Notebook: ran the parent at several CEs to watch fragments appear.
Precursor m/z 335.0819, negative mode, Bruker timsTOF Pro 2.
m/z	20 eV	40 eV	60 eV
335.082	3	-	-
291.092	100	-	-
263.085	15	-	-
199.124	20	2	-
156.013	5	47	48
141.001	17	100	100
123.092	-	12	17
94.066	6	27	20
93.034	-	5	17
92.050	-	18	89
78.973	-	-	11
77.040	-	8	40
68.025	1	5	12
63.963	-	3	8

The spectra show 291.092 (C13H15N4O2S-) as the strongest signal at low energy, with 141.001 (C6H5O2S-) taking its place at high energy.
Adduct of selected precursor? [M-H]-. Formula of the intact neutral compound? C14H16N4O4S. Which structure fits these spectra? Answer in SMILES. O=C(O)c1ccccc1S(=O)(=O)N1CCCC(n2ccnn2)C1.
